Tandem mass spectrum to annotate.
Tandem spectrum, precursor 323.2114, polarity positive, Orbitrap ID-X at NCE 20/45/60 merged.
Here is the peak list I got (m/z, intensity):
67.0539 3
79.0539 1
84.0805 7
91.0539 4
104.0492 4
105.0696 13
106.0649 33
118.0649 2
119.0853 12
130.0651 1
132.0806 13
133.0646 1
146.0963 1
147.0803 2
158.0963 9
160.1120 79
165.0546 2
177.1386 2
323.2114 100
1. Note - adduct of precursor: [M+H]+
2. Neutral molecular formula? C21H26N2O
3. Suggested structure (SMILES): Cc1ccccc1CCC(=O)NCC1CCCN1c1ccccc1
